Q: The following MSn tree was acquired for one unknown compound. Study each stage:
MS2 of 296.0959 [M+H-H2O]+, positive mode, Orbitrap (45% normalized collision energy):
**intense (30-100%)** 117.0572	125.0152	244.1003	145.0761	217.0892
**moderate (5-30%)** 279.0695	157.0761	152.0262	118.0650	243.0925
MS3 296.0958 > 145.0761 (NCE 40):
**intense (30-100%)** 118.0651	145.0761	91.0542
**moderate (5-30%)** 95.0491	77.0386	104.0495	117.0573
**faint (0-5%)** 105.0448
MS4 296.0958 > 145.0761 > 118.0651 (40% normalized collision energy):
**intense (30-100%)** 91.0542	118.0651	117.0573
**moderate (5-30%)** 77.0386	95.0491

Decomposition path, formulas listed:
C17H15ClN3+ -(C8H6ClN)-> C9H9N2+ -(CHN)-> C8H8N+
Question: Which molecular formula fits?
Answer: C17H16ClN3O
Question: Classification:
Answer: Diphenylmethanes
Question: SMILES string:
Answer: NCC(O)(c1ccc(Cl)cc1)c1ccc(-c2cn[nH]c2)cc1
